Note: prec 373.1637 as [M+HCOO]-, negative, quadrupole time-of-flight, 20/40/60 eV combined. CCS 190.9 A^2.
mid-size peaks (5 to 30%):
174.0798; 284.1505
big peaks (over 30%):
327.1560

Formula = C16H20N6O2
Fragments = 327.1560 C16H19N6O2-, 284.1505 C15H18N5O-, 174.0798 C8H8N5-
Smiles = Cc1nccn1-c1cncc(N2CC3COCCC3(C(N)=O)C2)n1
